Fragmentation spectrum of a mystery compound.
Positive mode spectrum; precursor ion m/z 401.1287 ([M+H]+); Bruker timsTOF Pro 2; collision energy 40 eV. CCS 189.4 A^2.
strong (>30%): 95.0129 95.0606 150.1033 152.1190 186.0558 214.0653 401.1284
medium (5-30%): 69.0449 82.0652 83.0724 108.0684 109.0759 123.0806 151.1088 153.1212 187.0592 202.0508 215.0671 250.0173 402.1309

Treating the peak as [M+H]+ leaves a neutral of 401.1287 - 1.0073 = 400.1214 Da.
Candidates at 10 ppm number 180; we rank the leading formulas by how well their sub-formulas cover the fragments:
C12H20N10O2S2 +0.5 ppm, 96%
C14H15F3N8O3 -1.2 ppm, 96%
C19H20N4O4S +2.2 ppm, 95%
Fragment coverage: C19H20N4O4S equals C12H20N10O2S2. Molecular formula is C19H20N4O4S (+2.2 ppm, RDBE 12).
The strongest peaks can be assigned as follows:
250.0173 C11H8NO4S+, loss of C8H13N3
186.0558 C11H8NO2+, loss of C8H13N3O2S
152.1190 C8H14N3+, loss of C11H7NO4S
150.1033 C8H12N3+, loss of C11H9NO4S
108.0684 C6H8N2+, loss of C13H13N2O4S
95.0606 C5H7N2+, loss of C14H14N2O4S
95.0129 C5H3O2+, loss of C14H18N4O2S
82.0652 C5H8N+, loss of C14H13N3O4S
69.0449 C3H5N2+, loss of C16H16N2O4S
Fragmentation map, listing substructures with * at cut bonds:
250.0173 *S(=O)(=O)c1ccc(NC(=O)c2ccco2)cc1
186.0558 *c1ccc(NC(=O)c2ccco2)cc1
152.1190 *N1CCC(c2ncc[nH]2)CC1
150.1033 *N1CCC(c2ncc[nH]2)CC1
The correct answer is N-(4-{[4-(1H-imidazol-2-yl)piperidin-1-yl]sulfonyl}phenyl)furan-2-carboxamide, C19H20N4O4S, SMILES O=C(Nc1ccc(S(=O)(=O)N2CCC(c3ncc[nH]3)CC2)cc1)c1ccco1.
